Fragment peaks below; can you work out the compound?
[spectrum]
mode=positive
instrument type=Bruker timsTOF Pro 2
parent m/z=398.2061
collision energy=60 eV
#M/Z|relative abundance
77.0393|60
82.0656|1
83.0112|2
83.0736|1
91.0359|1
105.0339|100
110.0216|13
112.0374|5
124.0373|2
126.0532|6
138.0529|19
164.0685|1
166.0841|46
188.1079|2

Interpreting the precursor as [M+H]+ gives M = 398.2061 - 1.0073, i.e. 397.1988 Da.
The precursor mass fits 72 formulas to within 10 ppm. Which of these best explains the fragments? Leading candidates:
C15H24FN9O3 +0.5 ppm, 100%
C16H28N7O3P -0.8 ppm, 100%
C13H26F3N9S +1.1 ppm, 100%
C20H26F3N3O2 +2.8 ppm, 100%
C18H23N9O2 +3.4 ppm, 100%
Coverage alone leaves C20H26F3N3O2 and C18H23N9O2 tied. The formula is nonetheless C20H26F3N3O2 (+2.8 ppm, RDBE 8).
With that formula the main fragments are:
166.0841 C7H11F3N+, loss of C13H16N2O2
138.0529 C5H7F3N+, loss of C15H20N2O2
126.0532 C4H7F3N+, loss of C16H20N2O2
110.0216 C3H3F3N+, loss of C17H24N2O2
105.0339 C7H5O+, loss of C13H22F3N3O; benzoyl
So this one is N-(1-benzoylpiperidin-4-yl)-1-(2,2,2-trifluoroethyl)piperidine-3-carboxamide, C20H26F3N3O2, with SMILES O=C(NC1CCN(C(=O)c2ccccc2)CC1)C1CCCN(CC(F)(F)F)C1.
Heads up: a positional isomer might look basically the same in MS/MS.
